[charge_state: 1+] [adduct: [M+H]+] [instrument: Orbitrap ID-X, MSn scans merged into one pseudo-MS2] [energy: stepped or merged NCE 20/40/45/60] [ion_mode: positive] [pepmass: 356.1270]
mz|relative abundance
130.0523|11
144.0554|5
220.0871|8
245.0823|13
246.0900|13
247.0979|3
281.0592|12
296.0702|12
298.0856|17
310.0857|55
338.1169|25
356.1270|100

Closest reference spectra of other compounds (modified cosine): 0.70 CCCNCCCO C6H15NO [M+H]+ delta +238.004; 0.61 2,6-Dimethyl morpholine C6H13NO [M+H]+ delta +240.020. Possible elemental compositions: C18H18ClN5O (-0.7 ppm), C9H20F3N3O8 (-1.5 ppm), C16H22FN3OS2 (+2.5 ppm), C8H18F5N7OS (-4.6 ppm); 39 CHNOPSFCl formulas within 5 ppm. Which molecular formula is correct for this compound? C18H18ClN5O. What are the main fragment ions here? 338.1169 C18H17ClN5+, 310.0857 C16H13ClN5+, 298.0856 C15H13ClN5+, 296.0702 C15H11ClN5+, 281.0592 C15H10ClN4+, 247.0979 C15H11N4+, 245.0823 C15H9N4+. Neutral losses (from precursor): H2O (water) to 338.1169. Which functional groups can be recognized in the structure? alcohol, aniline nitrogen, benzene ring, pyridine, pyrimidine, aryl chloride. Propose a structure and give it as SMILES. c1cc(Cl)cc(Nc2nccc(-c3ccnc(NCCCO)c3)n2)c1.
